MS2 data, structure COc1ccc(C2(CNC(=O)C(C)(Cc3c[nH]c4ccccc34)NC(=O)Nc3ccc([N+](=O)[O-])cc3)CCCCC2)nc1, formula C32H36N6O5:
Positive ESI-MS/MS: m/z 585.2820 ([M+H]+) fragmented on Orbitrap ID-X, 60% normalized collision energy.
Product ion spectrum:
# ABUNDANT (above 30% of base peak)
173.1076 [C11H13N2+], 204.1387 [C13H18NO+]
# LESS ABUNDANT (5-30%)
122.0602 [C7H8NO+], 130.0653 [C9H8N+], 132.0809 [C9H10N+], 156.0810 [C11H10N+], 184.0761 [C12H10NO+], 199.0869 [C12H11N2O+], 221.1654 [C13H21N2O+], 247.1445 [C14H19N2O2+]
# LOW ABUNDANCE (below 5%)
123.0680 [C7H9NO+], 129.0700, 136.0758 [C8H10NO+], 146.0966 [C10H12N+], 191.1308 [C12H17NO+], 290.1868 [C16H24N3O2+]
